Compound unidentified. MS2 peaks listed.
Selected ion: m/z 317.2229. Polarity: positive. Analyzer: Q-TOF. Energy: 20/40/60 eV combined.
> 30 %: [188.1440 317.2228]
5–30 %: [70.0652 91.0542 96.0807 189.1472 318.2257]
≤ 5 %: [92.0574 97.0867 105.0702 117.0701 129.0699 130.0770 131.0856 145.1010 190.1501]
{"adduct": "[M+H]+", "neutral_mass": "316.2151", "precursor_ion": "C19H29N2O2+", "fragments": "188.1440 C13H18N+; 117.0701 C9H9+; 96.0807 C6H10N+; 91.0542 C7H7+; 70.0652 C4H8N+", "diagnostic_ions": "91.0542 = benzyl/tropylium", "formula": "C19H28N2O2", "rdbe": "7", "groups": "amide, tertiary amine, benzene ring, piperidine", "smiles": "O=C(CN1CCC(Cc2ccccc2)CC1)NC1CCOCC1"}
